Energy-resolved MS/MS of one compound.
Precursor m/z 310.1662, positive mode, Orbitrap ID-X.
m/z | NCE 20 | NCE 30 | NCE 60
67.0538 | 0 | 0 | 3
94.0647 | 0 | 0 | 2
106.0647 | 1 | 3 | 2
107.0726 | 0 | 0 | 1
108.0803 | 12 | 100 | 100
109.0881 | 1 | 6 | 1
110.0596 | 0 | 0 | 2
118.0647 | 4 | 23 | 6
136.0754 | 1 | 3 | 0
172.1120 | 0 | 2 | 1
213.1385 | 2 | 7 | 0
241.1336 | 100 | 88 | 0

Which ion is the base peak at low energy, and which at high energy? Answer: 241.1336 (C15H17N2O+) and 108.0803 (C7H10N+), respectively.
1. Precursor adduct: [M+H]+
2. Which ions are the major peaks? 241.1336 C15H17N2O+, 118.0647 C8H8N+, 108.0803 C7H10N+
3. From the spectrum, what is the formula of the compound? C17H19N5O
4. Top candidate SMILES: Cc1ccc(C)n1CC(=O)Nc1ccc(Cn2cncn2)cc1
